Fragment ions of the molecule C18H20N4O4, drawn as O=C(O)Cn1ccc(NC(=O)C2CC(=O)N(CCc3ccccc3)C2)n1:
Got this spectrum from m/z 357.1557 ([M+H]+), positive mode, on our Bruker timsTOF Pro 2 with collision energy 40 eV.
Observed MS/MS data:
105.0704;100, 178.0620;43, 134.0974;38, 224.0673;8, 142.0625;7, 96.0561;7, 196.0729;5, 150.0676;4
